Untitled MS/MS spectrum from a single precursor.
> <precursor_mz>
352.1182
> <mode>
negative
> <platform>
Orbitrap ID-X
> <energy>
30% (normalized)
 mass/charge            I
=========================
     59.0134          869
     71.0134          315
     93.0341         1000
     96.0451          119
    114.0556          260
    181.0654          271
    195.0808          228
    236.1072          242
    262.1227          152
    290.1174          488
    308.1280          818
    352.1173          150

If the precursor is [M-H]-, then M = 352.1182 + 1.0073 = 353.1255 Da.
For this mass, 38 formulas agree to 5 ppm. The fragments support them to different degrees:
C10H17F2N7O5 -1.3 ppm, 100%
C18H21F2NO2S -1.8 ppm, 87%
C20H19NO5 -2.4 ppm, 100%
C11H21FN5O5P -2.7 ppm, 100%
C12H21ClFN5O4 -3.2 ppm, 100%
Equal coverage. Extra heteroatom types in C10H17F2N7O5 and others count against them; C20H19NO5 stands (-2.4 ppm, RDBE 12).
Product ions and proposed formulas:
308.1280 C19H18NO3-, loss of carbon dioxide (CO2)
290.1174 C19H16NO2-, loss of CH2O3
181.0654 C13H9O-, loss of C7H9NO4
114.0556 C5H8NO2-, loss of C15H10O3
93.0341 C6H5O-, loss of C14H13NO4
71.0134 C3H3O2-, loss of C17H15NO3
59.0134 C2H3O2-, loss of C18H15NO3; acetate or sugar cross-ring ion
Based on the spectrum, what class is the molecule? Benzopyrans / 1-benzopyrans
Conclusion: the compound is NC(CC1c2ccccc2Oc2ccccc21)(C(=O)O)C1CC1C(=O)O, formula C20H19NO5.
FYI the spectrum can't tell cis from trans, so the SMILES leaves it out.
